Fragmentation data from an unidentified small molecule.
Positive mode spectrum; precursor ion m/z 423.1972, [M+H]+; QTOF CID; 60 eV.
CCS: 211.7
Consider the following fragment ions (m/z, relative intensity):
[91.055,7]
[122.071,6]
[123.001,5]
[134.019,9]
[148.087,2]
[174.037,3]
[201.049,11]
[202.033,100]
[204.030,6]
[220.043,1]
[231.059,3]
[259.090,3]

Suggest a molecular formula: C22H26N6OS
SMILES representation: O=C(NCCCN1CCN(c2ncccn2)CC1)c1csc(Cc2ccccc2)n1
Can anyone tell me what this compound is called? 2-benzyl-N-{3-[4-(pyrimidin-2-yl)piperazin-1-yl]propyl}-1,3-thiazole-4-carboxamide
